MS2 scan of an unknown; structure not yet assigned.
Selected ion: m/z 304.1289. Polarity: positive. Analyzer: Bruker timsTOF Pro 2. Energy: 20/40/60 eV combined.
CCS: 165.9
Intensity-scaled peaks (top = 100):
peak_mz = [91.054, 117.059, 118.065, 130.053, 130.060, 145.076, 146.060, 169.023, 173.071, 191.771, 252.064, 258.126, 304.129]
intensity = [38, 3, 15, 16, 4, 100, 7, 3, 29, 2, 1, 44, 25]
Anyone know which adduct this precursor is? [M+H]+
Identify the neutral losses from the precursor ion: CH2O2 (formic acid (or H2O + CO)) to 258.126
What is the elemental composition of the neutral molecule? C15H17N3O4
Identified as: rac-(2R,3S)-3-[2-(1-methyl-1H-indazol-3-yl)acetamido]oxolane-2-carboxylic acid
Any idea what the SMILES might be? Cn1nc(CC(=O)NC2CCOC2C(=O)O)c2ccccc21
